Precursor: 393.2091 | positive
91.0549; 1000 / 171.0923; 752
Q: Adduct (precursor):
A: [M+H]+
Q: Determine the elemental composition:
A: C23H25FN4O
Q: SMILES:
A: CN(Cc1cnn(Cc2ccccc2)c1)C(C(=O)NC1CC1)c1ccc(F)cc1
Q: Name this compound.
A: 2-{[(1-benzyl-1H-pyrazol-4-yl)methyl](methyl)amino}-N-cyclopropyl-2-(4-fluorophenyl)acetamide
Q: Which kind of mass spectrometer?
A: Bruker timsTOF Pro 2
Q: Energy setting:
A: 40 eV
Q: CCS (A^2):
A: 197.2
